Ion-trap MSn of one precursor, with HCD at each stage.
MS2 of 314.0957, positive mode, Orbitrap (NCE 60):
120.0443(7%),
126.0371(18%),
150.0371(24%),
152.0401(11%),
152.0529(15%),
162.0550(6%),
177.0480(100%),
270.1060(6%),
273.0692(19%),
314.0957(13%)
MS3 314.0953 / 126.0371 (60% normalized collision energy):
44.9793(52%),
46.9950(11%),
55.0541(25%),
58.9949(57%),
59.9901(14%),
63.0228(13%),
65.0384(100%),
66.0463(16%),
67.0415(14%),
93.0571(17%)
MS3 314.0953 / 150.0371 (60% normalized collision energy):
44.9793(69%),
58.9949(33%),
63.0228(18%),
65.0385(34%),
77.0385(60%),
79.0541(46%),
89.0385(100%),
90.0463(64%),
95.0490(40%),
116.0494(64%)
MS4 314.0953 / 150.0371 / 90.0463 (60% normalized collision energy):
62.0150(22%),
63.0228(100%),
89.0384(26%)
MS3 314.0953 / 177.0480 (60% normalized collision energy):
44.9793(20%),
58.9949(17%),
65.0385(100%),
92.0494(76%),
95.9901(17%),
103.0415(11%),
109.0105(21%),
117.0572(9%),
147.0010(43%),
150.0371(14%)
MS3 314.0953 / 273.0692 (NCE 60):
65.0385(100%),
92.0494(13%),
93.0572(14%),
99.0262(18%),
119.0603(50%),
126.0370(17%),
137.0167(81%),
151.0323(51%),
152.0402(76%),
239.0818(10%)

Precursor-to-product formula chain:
C16H16N3O2S+, minus C7H7NO2 gives C9H9N2S+
C16H16N3O2S+, minus C2H3N gives C14H13N2O2S+
adduct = [M+H]+
formula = C16H15N3O2S
smiles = Cc1nc(Nc2ccc(C(=O)O)cc2)c2c(C)c(C)sc2n1
